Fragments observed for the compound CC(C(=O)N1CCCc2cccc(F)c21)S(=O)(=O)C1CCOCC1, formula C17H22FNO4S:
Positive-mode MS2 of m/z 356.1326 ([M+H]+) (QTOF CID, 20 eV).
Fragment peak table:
85.065/22 C5H9O+ | 152.088/74 C9H11FN+ |
198.039/18 C9H9FNOS+ | 207.106/100 |
208.113/66 C12H15FNO+ | 254.065/21 C12H13FNO2S+ |
272.075/18 C12H15FNO3S+ | 356.133/91 C17H23FNO4S+
Ion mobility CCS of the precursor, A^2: 173.2
